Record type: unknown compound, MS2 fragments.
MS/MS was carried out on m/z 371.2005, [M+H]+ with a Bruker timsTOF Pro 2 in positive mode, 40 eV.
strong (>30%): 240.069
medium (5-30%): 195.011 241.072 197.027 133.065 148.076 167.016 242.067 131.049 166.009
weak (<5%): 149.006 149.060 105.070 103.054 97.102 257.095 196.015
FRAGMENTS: 240.069 C11H14NO3S+; 197.027 C9H9O3S+; 195.011 C9H7O3S+; 148.076 C9H10NO+; 133.065 C9H9O+
FORMULA: C18H30N2O4S
SMILES: CCC(C)(CNC(=O)c1cc(C)c(C)c(S(=O)(=O)N(C)C)c1)C(C)O
